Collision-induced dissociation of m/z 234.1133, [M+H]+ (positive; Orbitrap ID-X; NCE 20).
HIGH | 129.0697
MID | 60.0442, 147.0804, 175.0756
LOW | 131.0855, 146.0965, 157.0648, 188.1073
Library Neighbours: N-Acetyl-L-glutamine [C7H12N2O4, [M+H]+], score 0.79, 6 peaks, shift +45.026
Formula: C13H15NO3
Class: Naphthalenes
Smiles: c12ccccc1C(NC(C)=O)(C(=O)O)CCC2
Name: 1-acetamido-1,2,3,4-tetrahydronaphthalene-1-carboxylic acid
